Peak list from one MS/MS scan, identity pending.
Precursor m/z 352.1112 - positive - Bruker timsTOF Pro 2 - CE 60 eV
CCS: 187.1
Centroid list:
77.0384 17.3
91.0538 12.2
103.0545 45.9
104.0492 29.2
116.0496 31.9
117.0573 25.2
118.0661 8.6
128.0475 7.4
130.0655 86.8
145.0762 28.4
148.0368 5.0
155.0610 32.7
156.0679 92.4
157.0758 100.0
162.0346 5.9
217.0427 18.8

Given [M+H]+, one obtains M = 352.1112 - 1.0073 = 351.1039 Da.
Formula: C19H17N3O2S, -0.6 ppm, RDBE 13 (one of 93 candidates at 10 ppm).
Annotated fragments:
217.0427 C11H9N2OS+, loss of C8H9NO
155.0610 C10H7N2+, loss of C9H11NO2S
145.0762 C9H9N2+, loss of C10H9NO2S
130.0655 C9H8N+, loss of C10H10N2O2S
117.0573 C8H7N+, loss of C11H11N2O2S
116.0496 C8H6N+, loss of C11H12N2O2S
104.0492 C7H6N+, loss of C12H12N2O2S
91.0538 C7H7+, loss of C12H11N3O2S
77.0384 C6H5+, loss of C13H13N3O2S; phenyl
Explained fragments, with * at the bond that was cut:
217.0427 *CSc1nccn(-c2ccccc2)c1=O
104.0492 *Nc1cccc(C)c1
91.0538 *c1cccc(C)c1
77.0384 *c1ccccc1
Correct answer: O=C(CSc1nccn(-c2ccccc2)c1=O)Nc1cccc(C)c1 with formula C19H17N3O2S
